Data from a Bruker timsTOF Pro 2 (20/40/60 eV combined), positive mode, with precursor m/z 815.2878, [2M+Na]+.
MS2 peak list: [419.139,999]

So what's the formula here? C22H21FN2O4
